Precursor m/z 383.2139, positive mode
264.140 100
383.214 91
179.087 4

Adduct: [M+H]+
Formula: C23H27FN2O2
Fragments: 264.140 C15H19FNO2+; 179.087 C11H12FO+
Smiles: c1cccc2c1CCN2C(C)CNC(=O)C1(c2ccc(F)cc2)CCOCC1
Instrument: Bruker timsTOF Pro 2
Collision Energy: 20 eV
Ccs: 193.1
